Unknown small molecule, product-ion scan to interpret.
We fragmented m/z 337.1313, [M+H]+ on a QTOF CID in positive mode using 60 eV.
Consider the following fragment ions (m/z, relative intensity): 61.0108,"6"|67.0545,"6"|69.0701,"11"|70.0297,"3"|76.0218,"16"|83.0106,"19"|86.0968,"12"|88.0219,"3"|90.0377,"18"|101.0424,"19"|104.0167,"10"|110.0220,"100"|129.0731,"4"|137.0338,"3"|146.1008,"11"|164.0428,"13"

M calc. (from [M+H]+): 337.1313 - 1.0073 = 336.1240 Da
Taking C13H19F3N4OS from the 65 candidates at 10 ppm (+2.5 ppm error, RDBE 5).
Key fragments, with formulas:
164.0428 C5H5F3N3+, loss of C8H15NOS
146.1008 C7H16NS+, loss of C6H4F3N3O
101.0424 C5H9S+, loss of C8H11F3N4O
90.0377 C3H8NS+, loss of C10H12F3N3O
86.0968 C5H12N+, loss of C8H8F3N3OS
83.0106 C2H2F3+, loss of C11H18N4OS
76.0218 C2H6NS+, loss of C11H14F3N3O
Fragment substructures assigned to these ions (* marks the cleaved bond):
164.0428 *Nc1cnn(CC(F)(F)F)c1
146.1008 *N1CCSC(C(C)C)C1
83.0106 *CC(F)(F)F
Output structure CC(C)C1CN(C(=O)Nc2cnn(CC(F)(F)F)c2)CCS1, formula C13H19F3N4OS.
